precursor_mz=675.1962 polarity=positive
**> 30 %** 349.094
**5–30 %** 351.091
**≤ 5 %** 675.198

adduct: [2M+Na]+
formula: C15H19ClN2O4
instrument: Bruker timsTOF Pro 2
collision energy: 20 eV
ccs: 240.4
